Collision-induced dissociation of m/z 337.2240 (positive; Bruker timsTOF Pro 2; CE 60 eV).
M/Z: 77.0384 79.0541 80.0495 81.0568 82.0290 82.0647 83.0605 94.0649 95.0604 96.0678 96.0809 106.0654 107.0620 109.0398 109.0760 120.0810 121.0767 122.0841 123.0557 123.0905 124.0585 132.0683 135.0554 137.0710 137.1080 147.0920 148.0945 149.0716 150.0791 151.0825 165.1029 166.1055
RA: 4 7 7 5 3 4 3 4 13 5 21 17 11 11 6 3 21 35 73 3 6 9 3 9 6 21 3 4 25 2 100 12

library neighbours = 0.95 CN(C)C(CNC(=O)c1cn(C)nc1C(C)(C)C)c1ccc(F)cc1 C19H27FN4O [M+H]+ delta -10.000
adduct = [M+H]+
neutral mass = 336.2161
formula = C17H28N4O3
precursor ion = C17H29N4O3+
fragments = 165.1029 C9H13N2O+; 150.0791 C8H10N2O+; 147.0920 C9H11N2+; 123.0557 C6H7N2O+; 122.0841 C7H10N2+; 121.0767 C7H9N2+; 106.0654 C7H8N+; 96.0809 C6H10N+
rdbe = 6
smiles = CNC(=O)CC1(O)CCCN(C(=O)c2cn(C)nc2C(C)(C)C)C1
